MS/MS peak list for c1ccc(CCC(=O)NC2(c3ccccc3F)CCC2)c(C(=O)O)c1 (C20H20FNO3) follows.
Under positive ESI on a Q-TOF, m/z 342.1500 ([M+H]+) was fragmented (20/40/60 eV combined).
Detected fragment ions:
101.0388; 5 | 103.0546; 22 | 109.0454; 68 | 121.0455; 13 | 129.0703; 8 | 130.0659; 18 | 131.0495; 43 | 134.0533; 11 | 147.0611; 5 | 148.0761; 32 | 149.0768; 97 | 158.0611; 4 | 159.0448; 55 | 176.0712; 100 | 177.0552; 12 | 194.0818; 9
Collision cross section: 177.1
